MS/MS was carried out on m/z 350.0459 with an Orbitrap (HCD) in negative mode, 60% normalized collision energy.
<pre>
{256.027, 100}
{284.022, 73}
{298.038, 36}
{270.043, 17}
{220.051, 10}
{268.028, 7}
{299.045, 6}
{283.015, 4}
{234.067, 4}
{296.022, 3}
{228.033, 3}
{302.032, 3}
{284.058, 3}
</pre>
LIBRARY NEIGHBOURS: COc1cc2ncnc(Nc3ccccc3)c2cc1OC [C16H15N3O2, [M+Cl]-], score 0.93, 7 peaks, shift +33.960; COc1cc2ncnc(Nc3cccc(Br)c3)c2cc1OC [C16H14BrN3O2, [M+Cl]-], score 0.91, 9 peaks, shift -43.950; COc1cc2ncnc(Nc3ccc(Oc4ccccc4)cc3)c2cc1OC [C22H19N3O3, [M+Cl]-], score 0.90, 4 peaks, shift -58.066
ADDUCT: [M+Cl]-
CANDIDATE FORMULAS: C11H19F2NO3S2 (-3.0 ppm), C16H14ClN3O2 (-3.0 ppm), C17H17NOS2 (+4.3 ppm); 29 CHNOPSFCl formulas within 5 ppm
FORMULA: C16H14ClN3O2
CLASS: Organoheterocyclic compounds > Diazanaphthalenes > Benzodiazines
SMILES: COc1cc2ncnc(Nc3cccc(Cl)c3)c2cc1OC
NAME: Tyrphostin
